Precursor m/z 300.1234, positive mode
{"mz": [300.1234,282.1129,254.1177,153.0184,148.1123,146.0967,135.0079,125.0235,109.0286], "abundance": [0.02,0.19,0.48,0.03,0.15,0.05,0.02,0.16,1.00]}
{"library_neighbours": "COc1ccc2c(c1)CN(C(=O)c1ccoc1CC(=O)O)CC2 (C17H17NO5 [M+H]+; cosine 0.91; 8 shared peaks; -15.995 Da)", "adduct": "[M+H]+", "candidate_formulas": "C8H19FN5O4P (+0.9 ppm), C17H17NO4 (+1.2 ppm), C12H20F3NO2S (-1.9 ppm); 14 CHNOPSFCl formulas within 5 ppm", "formula": "C17H17NO4", "smiles": "O=C(O)Cc1occc1C(=O)N1CCc2ccccc2CC1", "instrument": "Orbitrap ID-X", "collision_energy": "30% (normalized)"}
